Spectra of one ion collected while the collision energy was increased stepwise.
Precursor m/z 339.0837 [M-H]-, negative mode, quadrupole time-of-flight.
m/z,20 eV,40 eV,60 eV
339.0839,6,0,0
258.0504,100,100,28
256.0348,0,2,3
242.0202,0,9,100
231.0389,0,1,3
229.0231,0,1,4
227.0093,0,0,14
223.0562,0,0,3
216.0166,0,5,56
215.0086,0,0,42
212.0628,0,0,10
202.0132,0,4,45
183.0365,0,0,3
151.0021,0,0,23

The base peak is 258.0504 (C13H9FN3S-) when the collision energy is low and 242.0202 (C12H5FN3S-) when it is high.
1. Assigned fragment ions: 258.0504 C13H9FN3S-; 242.0202 C12H5FN3S-; 227.0093 C12H4FN2S-
2. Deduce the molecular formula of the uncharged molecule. C16H13FN6S
3. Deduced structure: CN(Cc1nnc[nH]1)c1ncnc2scc(-c3ccc(F)cc3)c12
